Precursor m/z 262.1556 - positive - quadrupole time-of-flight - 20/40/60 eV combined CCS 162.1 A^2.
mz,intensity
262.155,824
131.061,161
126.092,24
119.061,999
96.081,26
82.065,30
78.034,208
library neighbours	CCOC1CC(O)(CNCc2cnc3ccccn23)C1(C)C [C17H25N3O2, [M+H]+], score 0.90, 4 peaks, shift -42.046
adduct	[M+H]+
formula	C14H19N3O2
fragments	131.061 C8H7N2+, 119.061 C7H7N2+, 82.065 C5H8N+, 78.034 C5H4N+
groups	alcohol; secondary amine; pyridine; imidazole
smiles	OC1(CNCc2cnc3ccccn23)CCOCC1
